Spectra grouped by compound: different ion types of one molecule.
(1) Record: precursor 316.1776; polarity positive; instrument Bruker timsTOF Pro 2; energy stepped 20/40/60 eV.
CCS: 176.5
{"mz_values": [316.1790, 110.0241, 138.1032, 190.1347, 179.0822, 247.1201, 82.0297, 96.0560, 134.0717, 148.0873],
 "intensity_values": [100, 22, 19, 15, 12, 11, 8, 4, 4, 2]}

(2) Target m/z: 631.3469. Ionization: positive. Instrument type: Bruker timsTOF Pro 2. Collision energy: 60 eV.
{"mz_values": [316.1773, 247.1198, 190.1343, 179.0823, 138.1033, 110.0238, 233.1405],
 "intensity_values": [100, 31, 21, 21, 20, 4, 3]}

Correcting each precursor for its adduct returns 315.1703 from 316.1776 as [M+H]+; 315.1698 from 631.3469 as [2M+H]+.
Which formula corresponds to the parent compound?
C16H21N5O2
Fragmentation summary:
from the [2M+H]+ precursor, 316.1773 C16H22N5O2+; 190.1343 C11H16N3+; 179.0823 C9H11N2O2+; 138.1033 C7H12N3+; 110.0238 C5H4NO2+
Give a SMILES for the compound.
Cc1cc(C(=O)N2CCCC2c2nnc3n2CCCCC3)on1
Name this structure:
3-methyl-5-(2-{5H,6H,7H,8H,9H-[1,2,4]triazolo[4,3-a]azepin-3-yl}pyrrolidine-1-carbonyl)-1,2-oxazole
